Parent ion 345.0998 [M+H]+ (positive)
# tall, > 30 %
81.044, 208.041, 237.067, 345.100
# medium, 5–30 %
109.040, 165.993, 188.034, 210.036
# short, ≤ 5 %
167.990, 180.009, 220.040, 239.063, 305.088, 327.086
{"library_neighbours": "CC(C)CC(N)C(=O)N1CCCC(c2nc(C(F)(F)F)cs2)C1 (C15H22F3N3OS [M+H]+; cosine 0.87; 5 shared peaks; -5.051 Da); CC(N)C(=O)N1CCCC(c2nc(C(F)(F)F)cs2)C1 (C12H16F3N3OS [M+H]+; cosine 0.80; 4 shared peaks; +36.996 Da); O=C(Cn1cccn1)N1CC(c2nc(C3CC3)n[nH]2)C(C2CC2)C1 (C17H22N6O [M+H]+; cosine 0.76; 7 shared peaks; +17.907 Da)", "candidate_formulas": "C14H15F3N4OS (+1.9 ppm), C19H12N4O3 (+4.6 ppm), C19H20O2S2 (+6.0 ppm), C10H22Cl2N6OS (-8.0 ppm), C13H17FN4O4S (-8.5 ppm); 92 CHNOPSFCl formulas within 10 ppm", "formula": "C14H15F3N4OS", "fragments": "237.067 C9H12F3N2S+; 208.041 C8H9F3NS+; 81.044 C4H5N2+", "groups": "amide; piperidine; pyrazole; thiazole; trifluoromethyl", "name": "2-(1H-pyrazol-5-yl)-1-{3-[4-(trifluoromethyl)-1,3-thiazol-2-yl]piperidin-1-yl}ethan-1-one", "smiles": "C1CC(c2nc(C(F)(F)F)cs2)CN(C(=O)Cc2ccn[nH]2)C1", "instrument": "Bruker timsTOF Pro 2", "collision_energy": "stepped 20/40/60 eV", "ccs": "166.2"}
